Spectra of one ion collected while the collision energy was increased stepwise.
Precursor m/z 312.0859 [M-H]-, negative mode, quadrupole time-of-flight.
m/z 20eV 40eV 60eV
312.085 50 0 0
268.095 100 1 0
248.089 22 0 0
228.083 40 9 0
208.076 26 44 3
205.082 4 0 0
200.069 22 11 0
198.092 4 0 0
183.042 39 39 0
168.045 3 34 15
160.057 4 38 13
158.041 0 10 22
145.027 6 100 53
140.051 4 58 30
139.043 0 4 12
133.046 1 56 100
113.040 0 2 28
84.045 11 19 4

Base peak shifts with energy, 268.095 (C14H13F3NO-) first, then 133.046 (C9H6F-) at the top of the ramp.
Q: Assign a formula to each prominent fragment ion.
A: 268.095 C14H13F3NO-; 248.089 C14H12F2NO-; 228.083 C14H11FNO-; 208.076 C14H10NO-; 200.069 C10H9F3N-; 183.042 C10H6F3-; 168.045 C11H6NO-; 160.057 C10H7FN-
Q: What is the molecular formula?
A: C15H14F3NO3
Q: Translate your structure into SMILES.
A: O=C(O)C1(C(=O)NC2CC2c2ccccc2C(F)(F)F)CC1
